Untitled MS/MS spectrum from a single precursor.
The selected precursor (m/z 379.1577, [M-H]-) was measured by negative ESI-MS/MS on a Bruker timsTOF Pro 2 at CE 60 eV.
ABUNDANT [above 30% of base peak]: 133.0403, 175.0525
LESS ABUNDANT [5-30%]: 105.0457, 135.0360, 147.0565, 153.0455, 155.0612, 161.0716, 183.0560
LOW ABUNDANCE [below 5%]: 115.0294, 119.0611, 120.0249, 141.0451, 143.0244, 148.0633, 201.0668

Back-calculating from [M-H]-, 379.1577 + 1.0073 yields a neutral mass of 380.1650 Da.
Elemental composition C21H21FN4O2 (+0.3 ppm, RDBE 13), picked from 93 formulas within 10 ppm.
Major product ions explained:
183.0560 C11H7N2O-, loss of C10H13FN2O
175.0525 C9H7N2O2-, loss of C12H13FN2
161.0716 C9H9N2O-, loss of C12H11FN2O
155.0612 C10H7N2-, loss of C11H13FN2O2
153.0455 C10H5N2-, loss of C11H15FN2O2
148.0633 C8H8N2O-, loss of C13H12FN2O
147.0565 C8H7N2O-, loss of C13H13FN2O
135.0360 C7H4FN2-, loss of C14H16N2O2
105.0457 C6H5N2-, loss of C15H15FN2O2
Pieces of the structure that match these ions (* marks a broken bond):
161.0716 *N(C)c1ccc(NC(C)=O)cc1
135.0360 *N(*)c1ccc(C#N)cc1F
We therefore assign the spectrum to CC(=O)Nc1ccc(N(C)C(=O)C2CCN(c3ccc(C#N)cc3F)C2)cc1, a compound of formula C21H21FN4O2.
